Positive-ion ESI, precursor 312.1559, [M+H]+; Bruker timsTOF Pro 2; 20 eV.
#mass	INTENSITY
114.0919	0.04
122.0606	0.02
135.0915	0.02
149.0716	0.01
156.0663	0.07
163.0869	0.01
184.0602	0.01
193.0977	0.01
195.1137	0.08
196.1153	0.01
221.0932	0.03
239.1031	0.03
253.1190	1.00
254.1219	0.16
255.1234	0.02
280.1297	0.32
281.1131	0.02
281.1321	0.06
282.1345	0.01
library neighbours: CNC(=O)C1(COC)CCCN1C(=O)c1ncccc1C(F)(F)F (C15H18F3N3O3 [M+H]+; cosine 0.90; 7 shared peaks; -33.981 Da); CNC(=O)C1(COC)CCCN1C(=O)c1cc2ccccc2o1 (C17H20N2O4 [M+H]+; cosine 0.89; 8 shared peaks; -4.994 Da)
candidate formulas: C14H21N3O5 (+1.6 ppm), C14H30ClNS2 (-7.1 ppm), C14H21F4NO2 (-7.1 ppm), C13H22N5O2P (-8.0 ppm); 27 CHNOPSFCl formulas within 10 ppm
formula: C14H21N3O5
fragments: 280.1297 C13H18N3O4+; 253.1190 C12H17N2O4+; 195.1137 C10H15N2O2+; 156.0663 C7H10NO3+; 114.0919 C6H12NO+
smiles: CNC(=O)C1(COC)CCCN1C(=O)c1cc(COC)on1
name: 2-(methoxymethyl)-1-[5-(methoxymethyl)-1,2-oxazole-3-carbonyl]-N-methylpyrrolidine-2-carboxamide
